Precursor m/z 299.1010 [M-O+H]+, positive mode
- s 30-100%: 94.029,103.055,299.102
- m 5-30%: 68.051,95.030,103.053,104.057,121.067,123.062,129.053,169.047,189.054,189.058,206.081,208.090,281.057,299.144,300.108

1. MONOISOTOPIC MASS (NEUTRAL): 314.0878
2. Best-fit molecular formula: C14H13F3N2O3
3. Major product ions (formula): 94.029 C5H4NO+; 68.051 C4H6N+
4. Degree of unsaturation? 8
5. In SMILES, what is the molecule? O=C(NCc1ccc(OC(F)(F)F)cc1)NCc1ccco1
6. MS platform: Bruker timsTOF Pro 2
7. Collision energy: 20/40 eV combined
8. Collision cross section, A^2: 157.2
